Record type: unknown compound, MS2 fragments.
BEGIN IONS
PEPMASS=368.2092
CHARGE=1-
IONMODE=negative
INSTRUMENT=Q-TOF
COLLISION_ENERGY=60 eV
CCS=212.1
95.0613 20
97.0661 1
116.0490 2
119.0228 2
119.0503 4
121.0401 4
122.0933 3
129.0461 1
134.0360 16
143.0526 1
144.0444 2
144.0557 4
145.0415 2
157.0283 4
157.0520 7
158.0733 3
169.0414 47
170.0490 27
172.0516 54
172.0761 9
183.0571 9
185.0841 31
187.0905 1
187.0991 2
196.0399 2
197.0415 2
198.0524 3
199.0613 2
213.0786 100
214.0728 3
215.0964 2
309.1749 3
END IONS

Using [M-H]-, the arithmetic 368.2092 + 1.0073 gives 369.2165 Da for M.
For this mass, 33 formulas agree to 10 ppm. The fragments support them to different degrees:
C20H27N5O2 0.0 ppm, 99%
C15H28ClN9 +2.3 ppm, 86%
C18H32N3O3P -4.5 ppm, 66%
C13H32FN7S2 +5.4 ppm, 68%
C18H26F3N5 +6.6 ppm, 76%
C20H27N5O2 accounts for the largest share of fragment intensity and is selected (0.0 ppm, RDBE 10).
Main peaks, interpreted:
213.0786 C11H9N4O-, loss of C9H17NO
185.0841 C10H9N4-, loss of C10H17NO2
183.0571 C11H7N2O-, loss of C9H19N3O
144.0557 C8H6N3-, loss of C12H20N2O2
134.0360 C6H4N3O-, loss of C14H22N2O
121.0401 C6H5N2O-, loss of C14H21N3O
95.0613 C5H7N2-, loss of C15H19N3O2
Parts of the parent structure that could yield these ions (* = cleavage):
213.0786 *C(=O)Nc1ccc(-n2nc(C)cc2C)nc1
185.0841 *Nc1ccc(-n2nc(C)cc2C)nc1
121.0401 *C(=O)Nc1ccc(*)nc1
95.0613 *n1nc(C)cc1C
Best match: Cc1cc(C)n(-c2ccc(NC(=O)N3CCCC4(CCOCC4)C3)cn2)n1 [C20H27N5O2]
